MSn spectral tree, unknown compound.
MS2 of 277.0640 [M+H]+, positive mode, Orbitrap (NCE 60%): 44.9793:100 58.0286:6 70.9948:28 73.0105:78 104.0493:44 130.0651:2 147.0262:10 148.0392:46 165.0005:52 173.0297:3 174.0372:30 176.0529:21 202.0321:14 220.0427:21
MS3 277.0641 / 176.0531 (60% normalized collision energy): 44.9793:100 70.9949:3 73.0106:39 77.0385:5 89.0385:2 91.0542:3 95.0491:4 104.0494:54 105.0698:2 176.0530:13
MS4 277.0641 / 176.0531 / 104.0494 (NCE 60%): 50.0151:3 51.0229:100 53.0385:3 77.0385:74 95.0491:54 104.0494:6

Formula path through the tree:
C13H13N2O3S+, minus C3H3NO3 gives C10H10NS+
Formula	C13H12N2O3S
Smiles	CNC(=O)c1sc(-c2cccc(C(=O)O)c2)nc1C
